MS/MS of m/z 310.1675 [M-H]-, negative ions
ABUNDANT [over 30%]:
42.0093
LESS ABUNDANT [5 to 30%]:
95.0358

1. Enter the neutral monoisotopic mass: 311.1746
2. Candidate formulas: C17H21N5O (+0.5 ppm), C17H29NS2 (+2.0 ppm), C9H25N7O3S (+2.6 ppm), C14H22FN5O2 (-3.1 ppm), C16H25NO5 (+4.8 ppm); 10 CHNOPSFCl formulas within 5 ppm
3. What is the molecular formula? C17H21N5O
4. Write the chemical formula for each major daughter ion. 95.0358 C3H3N4-
5. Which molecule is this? 5-[1-(1-phenylcyclopentanecarbonyl)pyrrolidin-3-yl]-2H-1,2,3,4-tetrazole
6. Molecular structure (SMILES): O=C(N1CCC(c2nn[nH]n2)C1)C1(c2ccccc2)CCCC1
7. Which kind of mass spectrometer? Orbitrap ID-X
8. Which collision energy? NCE 60
